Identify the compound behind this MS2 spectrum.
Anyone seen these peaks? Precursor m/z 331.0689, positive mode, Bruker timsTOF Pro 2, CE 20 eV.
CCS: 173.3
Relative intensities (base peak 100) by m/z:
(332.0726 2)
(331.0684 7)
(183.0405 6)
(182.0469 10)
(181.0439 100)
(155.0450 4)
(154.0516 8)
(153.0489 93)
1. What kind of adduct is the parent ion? [M+H]+
2. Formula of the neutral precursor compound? C15H14N4OS2
3. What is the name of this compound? N-(1,3-benzothiazol-2-yl)-1-(1,3-thiazol-2-yl)pyrrolidine-2-carboxamide
4. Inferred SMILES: c1ccc2sc(NC(=O)C3CCCN3c3nccs3)nc2c1
